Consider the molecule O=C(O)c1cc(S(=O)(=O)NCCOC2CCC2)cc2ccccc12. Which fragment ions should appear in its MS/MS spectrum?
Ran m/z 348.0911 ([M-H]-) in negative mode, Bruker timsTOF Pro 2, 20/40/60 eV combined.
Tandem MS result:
30-100%: 178.0547 [C6H12NO3S-], 250.0546 [C12H12NO3S-], 304.1018 [C16H18NO3S-]
5-30%: 206.0285 [C10H8NO2S-], 348.0912 [C17H18NO5S-]
0-5%: 64.9700 [HO2S-], 142.0668, 143.0505 [C10H7O-], 191.0171 [C10H7O2S-]
CCS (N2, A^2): 177.8
